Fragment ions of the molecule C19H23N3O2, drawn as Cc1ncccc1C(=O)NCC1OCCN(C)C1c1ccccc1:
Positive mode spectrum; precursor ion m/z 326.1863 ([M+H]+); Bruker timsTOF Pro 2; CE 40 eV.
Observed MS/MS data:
**>30%** 120.045 92.050
**5-30%** 190.123 147.105 99.068 144.082 145.088 91.055 149.071 146.096 117.071 172.112
CCS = 181.6
